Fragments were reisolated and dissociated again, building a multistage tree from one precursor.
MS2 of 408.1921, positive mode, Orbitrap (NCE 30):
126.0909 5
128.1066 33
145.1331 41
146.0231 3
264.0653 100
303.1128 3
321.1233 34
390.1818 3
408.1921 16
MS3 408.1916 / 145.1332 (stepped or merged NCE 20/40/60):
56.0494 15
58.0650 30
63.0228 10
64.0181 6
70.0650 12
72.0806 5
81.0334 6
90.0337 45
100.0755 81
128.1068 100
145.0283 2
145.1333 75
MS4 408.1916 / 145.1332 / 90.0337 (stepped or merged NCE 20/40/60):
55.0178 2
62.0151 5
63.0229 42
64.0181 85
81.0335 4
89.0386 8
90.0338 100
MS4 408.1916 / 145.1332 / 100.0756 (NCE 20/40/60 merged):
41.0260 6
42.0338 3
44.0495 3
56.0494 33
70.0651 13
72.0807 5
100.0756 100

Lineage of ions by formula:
C23H26N3O4+, minus C16H9NO3 gives C7H17N2O+, minus CH13NO gives C6H4N+
C23H26N3O4+, minus C16H9NO3 gives C7H17N2O+, minus C2H7N gives C5H10NO+
- Selected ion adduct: [M+H]+
- What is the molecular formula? C23H25N3O4
- Structural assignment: O=C(Nc1ccccc1C(=O)NCCCN1CCOCC1)c1cc2ccccc2o1
